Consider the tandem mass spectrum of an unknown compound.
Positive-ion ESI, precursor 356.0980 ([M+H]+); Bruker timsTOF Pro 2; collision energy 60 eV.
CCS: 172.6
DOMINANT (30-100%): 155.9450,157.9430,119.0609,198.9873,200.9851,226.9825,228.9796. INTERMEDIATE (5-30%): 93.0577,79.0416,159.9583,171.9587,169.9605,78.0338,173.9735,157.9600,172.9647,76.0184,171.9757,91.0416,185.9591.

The [M+H]+ assignment implies a neutral mass of 356.0980 - 1.0073 = 355.0907 Da.
Allowing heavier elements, C15H22BrN3O2 fits at +3.3 ppm (RDBE 6).
With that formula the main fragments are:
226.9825 C8H8BrN2O+, loss of C7H15NO
198.9873 C7H8BrN2+, loss of C8H15NO2
169.9605 C6H5BrN+, loss of C9H18N2O2
155.9450 C5H3BrN+, loss of C10H20N2O2
119.0609 C7H7N2+, loss of C8H16BrNO2
93.0577 C6H7N+, loss of C9H16BrN2O2
79.0416 C5H5N+, loss of C10H18BrN2O2
Here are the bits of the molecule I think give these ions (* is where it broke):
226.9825 *C(=O)c1cc(Br)cnc1N(C)C
198.9873 *c1cc(Br)cnc1N(C)C
155.9450 *c1cc(Br)cnc1*
119.0609 *c1cnc(N(C)C)c(*)c1
Conclusion: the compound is COC1CCCN(C(=O)c2cc(Br)cnc2N(C)C)CC1, formula C15H22BrN3O2.
